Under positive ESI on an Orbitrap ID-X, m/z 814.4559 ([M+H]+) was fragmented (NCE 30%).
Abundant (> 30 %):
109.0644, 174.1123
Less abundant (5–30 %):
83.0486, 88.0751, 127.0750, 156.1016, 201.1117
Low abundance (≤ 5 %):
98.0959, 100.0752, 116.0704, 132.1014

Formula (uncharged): C41H67NO15
Compound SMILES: CCC(=O)OC1CC(=O)OC(C)CC=CC=CC(O)C(C)CC(CC=O)C(OC2OC(C)C(OC3CC(C)(O)C(OC(=O)CC)C(C)O3)C(N(C)C)C2O)C1OC
Compound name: Midecamycin
